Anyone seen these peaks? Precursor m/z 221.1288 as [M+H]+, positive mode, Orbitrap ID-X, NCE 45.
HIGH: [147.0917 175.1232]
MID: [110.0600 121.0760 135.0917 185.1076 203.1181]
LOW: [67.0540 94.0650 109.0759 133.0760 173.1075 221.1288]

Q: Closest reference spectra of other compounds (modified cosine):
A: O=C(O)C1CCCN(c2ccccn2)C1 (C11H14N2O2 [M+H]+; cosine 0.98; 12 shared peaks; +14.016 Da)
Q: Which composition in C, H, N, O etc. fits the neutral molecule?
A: C12H16N2O2
Q: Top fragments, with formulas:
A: 203.1181 C12H15N2O+; 185.1076 C12H13N2+; 175.1232 C11H15N2+; 147.0917 C9H11N2+; 135.0917 C8H11N2+; 121.0760 C7H9N2+; 110.0600 C6H8NO+; 67.0540 C5H7+
Q: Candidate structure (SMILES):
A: Cc1ccc(N2CCCC(C(=O)O)C2)nc1
Q: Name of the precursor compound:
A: 1-(5-METHYLPYRIDIN-2-YL)PIPERIDINE-3-CARBOXYLIC ACID
